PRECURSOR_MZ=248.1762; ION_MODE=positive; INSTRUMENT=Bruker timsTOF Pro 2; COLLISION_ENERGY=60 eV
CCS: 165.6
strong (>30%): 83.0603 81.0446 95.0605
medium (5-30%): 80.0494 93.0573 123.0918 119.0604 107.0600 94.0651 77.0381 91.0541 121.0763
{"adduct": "[M+H]+", "formula": "C14H21N3O", "rdbe": "6", "smiles": "CC(C(=O)N1Cc2cn[nH]c2C(C)(C)C1)C1CC1"}
